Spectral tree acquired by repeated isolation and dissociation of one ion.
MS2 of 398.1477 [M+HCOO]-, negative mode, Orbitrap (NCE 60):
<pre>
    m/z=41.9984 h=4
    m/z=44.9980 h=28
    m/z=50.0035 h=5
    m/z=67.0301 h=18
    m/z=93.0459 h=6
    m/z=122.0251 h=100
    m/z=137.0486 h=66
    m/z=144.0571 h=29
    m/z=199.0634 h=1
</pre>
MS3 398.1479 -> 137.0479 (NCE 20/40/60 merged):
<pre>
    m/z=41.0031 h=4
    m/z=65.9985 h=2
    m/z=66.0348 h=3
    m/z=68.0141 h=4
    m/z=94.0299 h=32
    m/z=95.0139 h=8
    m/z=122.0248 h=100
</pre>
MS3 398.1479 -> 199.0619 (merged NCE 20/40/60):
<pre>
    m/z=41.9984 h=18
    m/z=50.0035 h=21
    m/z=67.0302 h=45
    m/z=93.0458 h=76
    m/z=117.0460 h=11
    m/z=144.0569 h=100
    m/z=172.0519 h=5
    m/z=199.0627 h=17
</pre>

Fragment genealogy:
C19H20N5O5- -(C12H13N4O3)-> C7H7NO2-
C19H20N5O5- -(C9H13NO4)-> C10H7N4O-
Molecular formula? C18H19N5O3. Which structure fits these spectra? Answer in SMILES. COc1ccc(OC)c(NC(=O)NCc2cccnc2-n2ccnc2)c1.
